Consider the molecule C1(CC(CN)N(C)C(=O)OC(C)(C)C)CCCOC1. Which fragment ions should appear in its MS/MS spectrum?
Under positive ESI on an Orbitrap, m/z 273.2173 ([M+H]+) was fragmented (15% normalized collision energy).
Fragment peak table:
156.138	148
173.165	920
200.128	21
217.155	999
273.218	122
